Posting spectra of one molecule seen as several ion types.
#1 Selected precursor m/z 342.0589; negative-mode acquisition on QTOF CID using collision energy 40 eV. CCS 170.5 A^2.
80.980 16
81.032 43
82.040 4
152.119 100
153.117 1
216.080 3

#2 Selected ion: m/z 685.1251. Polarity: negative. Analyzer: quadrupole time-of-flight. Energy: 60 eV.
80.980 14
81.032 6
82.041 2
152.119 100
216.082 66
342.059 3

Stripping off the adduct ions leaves 343.0662 from 342.0589 as [M-H]-; 343.0662 from 685.1251 as [2M-H]-.
FORMULA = C13H17N3O4S2
FRAGMENTS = from the [M-H]- precursor, 216.080 C8H14N3O2S-, 152.119 C8H14N3-, 82.040 C3H4N3-, 80.980 C4HS-
SMILES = CC(C)CCn1ccc(NS(=O)(=O)c2cc(C(=O)O)cs2)n1
